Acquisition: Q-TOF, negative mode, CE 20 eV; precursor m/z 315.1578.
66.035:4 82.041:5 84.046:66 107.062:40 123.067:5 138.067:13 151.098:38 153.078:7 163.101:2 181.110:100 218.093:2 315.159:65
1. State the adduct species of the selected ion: [M-H]-
2. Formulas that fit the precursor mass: C15H20N6O2 (+1.0 ppm), C12H21FN6O3 (-2.7 ppm), C10H20F4N6O (+5.1 ppm), C12H24N6O2S (-9.7 ppm); 31 CHNOPSFCl formulas within 10 ppm
3. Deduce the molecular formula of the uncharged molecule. C15H20N6O2
4. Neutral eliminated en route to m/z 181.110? C7H6N2O
5. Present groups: urea; pyridine; morpholine
6. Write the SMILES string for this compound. CCn1cnnc1C1CN(C(=O)Nc2cncc(C)c2)CCO1
